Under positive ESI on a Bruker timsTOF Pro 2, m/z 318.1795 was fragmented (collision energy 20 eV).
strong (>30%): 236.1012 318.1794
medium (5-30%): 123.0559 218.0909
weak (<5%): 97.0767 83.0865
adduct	[M+H]+
formula	C15H22F3N3O
smiles	CCn1cc(C(=O)N(CCC(F)(F)F)C2CCCCC2)cn1
